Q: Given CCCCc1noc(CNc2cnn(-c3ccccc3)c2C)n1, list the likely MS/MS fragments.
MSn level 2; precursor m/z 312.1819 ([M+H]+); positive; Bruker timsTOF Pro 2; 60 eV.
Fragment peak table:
69.045 8 C3H5N2+
77.039 100 C6H5+
91.055 9
93.045 49 C5H5N2+
104.050 11
115.055 11
117.058 26
118.066 78
128.050 5 C9H6N+
130.066 30
143.063 11
144.069 6 C9H8N2+
145.076 11 C9H9N2+
157.076 12 C10H9N2+
158.084 7 C10H10N2+
159.092 9 C10H11N2+
169.076 11 C11H9N2+
186.103 8 C11H12N3+
CCS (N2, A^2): 181.7
